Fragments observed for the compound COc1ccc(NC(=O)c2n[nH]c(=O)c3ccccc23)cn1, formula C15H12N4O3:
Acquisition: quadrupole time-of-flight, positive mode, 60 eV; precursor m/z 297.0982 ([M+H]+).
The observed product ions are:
151.051 52 C7H7N2O2+
147.056 7 C8H7N2O+
136.027 100 C6H4N2O2+
119.024 74 C6H3N2O+
118.042 9
108.032 67 C5H4N2O+
102.034 12
91.029 22 C5H3N2+
90.047 10
90.034 14 C6H4N+
80.037 17 C4H4N2+
76.018 8 C5H2N+
